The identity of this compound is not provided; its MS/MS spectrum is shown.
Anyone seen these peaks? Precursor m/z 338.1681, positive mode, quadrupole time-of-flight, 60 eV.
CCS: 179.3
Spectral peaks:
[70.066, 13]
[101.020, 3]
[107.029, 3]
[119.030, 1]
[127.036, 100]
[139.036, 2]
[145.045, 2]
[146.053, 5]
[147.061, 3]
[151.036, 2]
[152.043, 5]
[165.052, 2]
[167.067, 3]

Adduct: [M+H]+
Formula: C17H21F2N3O2
Smiles: c1(F)ccc(F)c(C(NC(=O)N2CCCC2C(=O)NC)C2CC2)c1
